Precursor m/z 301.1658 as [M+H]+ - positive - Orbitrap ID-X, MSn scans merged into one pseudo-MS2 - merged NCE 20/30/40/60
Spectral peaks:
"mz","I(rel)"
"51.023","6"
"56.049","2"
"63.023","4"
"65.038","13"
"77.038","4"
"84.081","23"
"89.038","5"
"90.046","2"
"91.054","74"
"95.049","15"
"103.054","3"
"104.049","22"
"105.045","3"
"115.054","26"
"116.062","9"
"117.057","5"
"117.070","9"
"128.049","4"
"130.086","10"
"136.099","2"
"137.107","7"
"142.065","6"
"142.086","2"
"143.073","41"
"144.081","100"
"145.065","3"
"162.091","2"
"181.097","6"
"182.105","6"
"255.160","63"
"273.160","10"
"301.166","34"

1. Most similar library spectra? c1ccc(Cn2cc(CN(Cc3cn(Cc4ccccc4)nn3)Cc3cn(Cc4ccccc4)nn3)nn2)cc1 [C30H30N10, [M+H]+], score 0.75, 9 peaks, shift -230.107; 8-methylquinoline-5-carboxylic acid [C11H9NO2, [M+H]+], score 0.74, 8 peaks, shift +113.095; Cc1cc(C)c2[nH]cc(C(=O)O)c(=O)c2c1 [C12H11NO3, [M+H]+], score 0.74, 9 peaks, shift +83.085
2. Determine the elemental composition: C16H20N4O2
3. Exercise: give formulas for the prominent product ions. 255.160 C15H19N4+, 104.049 C7H6N+, 95.049 C6H7O+, 91.054 C7H7+, 84.081 C5H10N+
4. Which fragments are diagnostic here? 91.054 = benzyl/tropylium; 84.081 = tetrahydropyridinium (piperidine type); 77.038 = phenyl
5. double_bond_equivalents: 9
6. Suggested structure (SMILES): O=C(O)C1CCCCN1Cc1cn(Cc2ccccc2)nn1
